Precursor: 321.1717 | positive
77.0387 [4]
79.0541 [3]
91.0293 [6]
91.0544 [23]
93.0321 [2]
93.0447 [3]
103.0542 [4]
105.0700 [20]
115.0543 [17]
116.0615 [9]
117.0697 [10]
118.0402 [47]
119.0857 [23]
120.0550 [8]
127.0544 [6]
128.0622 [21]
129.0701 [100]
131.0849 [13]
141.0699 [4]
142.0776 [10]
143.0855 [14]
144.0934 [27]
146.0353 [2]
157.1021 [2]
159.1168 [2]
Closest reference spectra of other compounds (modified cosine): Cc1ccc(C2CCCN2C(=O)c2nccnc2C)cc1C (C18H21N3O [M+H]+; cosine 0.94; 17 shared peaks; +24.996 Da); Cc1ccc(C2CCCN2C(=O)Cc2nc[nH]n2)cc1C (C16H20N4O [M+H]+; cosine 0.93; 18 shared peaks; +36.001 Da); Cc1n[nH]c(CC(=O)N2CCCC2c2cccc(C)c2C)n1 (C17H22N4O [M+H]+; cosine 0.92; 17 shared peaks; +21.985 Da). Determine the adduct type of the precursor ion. [M+H]+. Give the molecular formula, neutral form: C19H20N4O. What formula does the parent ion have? C19H21N4O+. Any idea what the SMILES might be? Cc1cc(C)cc(C2CCCN2C(=O)c2nccn3ccnc23)c1. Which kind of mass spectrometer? Bruker timsTOF Pro 2. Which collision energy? 60 eV. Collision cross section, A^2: 174.8.
